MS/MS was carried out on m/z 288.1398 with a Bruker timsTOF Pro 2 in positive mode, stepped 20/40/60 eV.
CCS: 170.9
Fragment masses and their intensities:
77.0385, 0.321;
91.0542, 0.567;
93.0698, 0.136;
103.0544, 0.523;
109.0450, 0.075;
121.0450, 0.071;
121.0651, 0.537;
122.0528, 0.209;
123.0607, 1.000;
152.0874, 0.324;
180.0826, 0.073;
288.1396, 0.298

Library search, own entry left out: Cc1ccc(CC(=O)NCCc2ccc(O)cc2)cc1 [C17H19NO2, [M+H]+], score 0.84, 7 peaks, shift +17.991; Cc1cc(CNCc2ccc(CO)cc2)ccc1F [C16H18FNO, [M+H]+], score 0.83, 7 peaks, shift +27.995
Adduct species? [M+H]+
Candidate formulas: C17H18FNO2 (+1.3 ppm), C11H24Cl2FN3 (-2.1 ppm), C12H21N3O3S (+7.5 ppm), C15H17F4N (+9.8 ppm); 24 CHNOPSFCl formulas within 10 ppm
Based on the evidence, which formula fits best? C17H18FNO2
What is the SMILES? Cc1ccc(OCC(=O)NCCc2ccc(F)cc2)cc1
Name: N-[2-(4-fluorophenyl)ethyl]-2-(4-methylphenoxy)acetamide
